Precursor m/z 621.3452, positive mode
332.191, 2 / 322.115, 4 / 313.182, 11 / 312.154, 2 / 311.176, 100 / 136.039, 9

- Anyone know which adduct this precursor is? [2M+H]+
- Formula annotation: C19H22N2O2
- Interpreted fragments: 311.176 C19H23N2O2+; 136.039 C7H6NO2+
- Propose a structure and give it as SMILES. Cc1nc(O)ccc1C(=O)N1CCc2cc(C(C)C)ccc2C1
- Instrument: Bruker timsTOF Pro 2
- Collision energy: stepped 20/40/60 eV
- Collision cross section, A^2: 267.4
